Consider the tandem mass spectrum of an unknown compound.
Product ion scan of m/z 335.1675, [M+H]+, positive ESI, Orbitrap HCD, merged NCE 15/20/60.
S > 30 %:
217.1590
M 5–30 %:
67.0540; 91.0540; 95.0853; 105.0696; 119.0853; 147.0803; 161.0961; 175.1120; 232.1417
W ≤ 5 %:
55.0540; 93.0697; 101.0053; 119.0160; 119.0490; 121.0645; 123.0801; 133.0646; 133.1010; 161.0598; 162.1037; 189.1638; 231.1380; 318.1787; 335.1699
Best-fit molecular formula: C19H26O3S
Natural-product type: Terpenoids > Sesquiterpenoids > Eremophilane sesquiterpenoids
Functional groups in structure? ester; ketone; thioether
Give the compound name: Ues7BS5jmk
Annotated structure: CSC=CC(=O)OC1CCC2=CC(=O)C(=C(C)C)CC2(C)C1C
